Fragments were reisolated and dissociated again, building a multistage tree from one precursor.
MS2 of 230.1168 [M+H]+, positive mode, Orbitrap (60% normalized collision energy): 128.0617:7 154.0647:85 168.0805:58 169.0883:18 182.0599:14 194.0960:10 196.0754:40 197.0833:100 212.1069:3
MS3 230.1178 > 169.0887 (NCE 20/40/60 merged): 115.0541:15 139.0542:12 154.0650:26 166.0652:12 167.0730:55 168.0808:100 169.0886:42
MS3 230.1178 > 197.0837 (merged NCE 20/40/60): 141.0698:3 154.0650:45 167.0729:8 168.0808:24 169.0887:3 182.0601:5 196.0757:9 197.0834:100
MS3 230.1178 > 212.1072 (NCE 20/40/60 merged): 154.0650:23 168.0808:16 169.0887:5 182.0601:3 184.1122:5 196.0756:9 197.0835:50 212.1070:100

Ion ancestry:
C14H16NO2+ -(C2H5O2)-> C12H11N+
C14H16NO2+ -(CH5O)-> C13H11NO+
C14H16NO2+ -(H2O)-> C14H14NO+
What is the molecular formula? C14H15NO2
Top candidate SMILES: Cc1ccc(-n2c(C)ccc2C)c(C(=O)O)c1
